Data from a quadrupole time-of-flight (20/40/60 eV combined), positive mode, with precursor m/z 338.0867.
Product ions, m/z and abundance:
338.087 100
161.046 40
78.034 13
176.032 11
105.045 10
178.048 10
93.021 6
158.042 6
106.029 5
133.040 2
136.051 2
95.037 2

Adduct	[M+H]+
Formula	C14H10F3N5O2
Smiles	O=C(Nc1ccc2[nH]nnc2c1)c1cccc(OCC(F)(F)F)n1
